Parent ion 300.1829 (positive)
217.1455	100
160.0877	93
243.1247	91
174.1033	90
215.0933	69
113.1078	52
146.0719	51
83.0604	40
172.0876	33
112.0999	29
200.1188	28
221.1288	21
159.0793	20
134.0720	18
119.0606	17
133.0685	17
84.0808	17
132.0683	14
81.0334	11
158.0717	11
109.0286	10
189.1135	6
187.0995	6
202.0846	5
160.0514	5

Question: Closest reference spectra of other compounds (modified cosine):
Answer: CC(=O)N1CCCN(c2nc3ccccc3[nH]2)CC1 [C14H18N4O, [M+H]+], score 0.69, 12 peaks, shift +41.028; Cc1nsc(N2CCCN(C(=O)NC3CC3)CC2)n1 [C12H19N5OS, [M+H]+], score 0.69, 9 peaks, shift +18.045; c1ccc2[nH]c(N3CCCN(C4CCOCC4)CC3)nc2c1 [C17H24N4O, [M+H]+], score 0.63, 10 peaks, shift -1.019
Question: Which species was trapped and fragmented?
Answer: [M+H]+
Question: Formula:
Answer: C16H21N5O
Question: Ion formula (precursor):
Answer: C16H22N5O+
Question: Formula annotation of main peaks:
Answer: 243.1247 C13H15N4O+; 217.1455 C12H17N4+; 215.0933 C11H11N4O+; 174.1033 C10H12N3+; 160.0877 C9H10N3+
Question: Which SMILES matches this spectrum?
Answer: O=C(NC1CC1)N1CCCN(c2nc3ccccc3[nH]2)CC1
Question: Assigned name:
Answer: 4-(1H-1,3-benzodiazol-2-yl)-N-cyclopropyl-1,4-diazepane-1-carboxamide
Question: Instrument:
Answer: Bruker timsTOF Pro 2
Question: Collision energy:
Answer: 40 eV
Question: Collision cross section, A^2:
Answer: 166.0
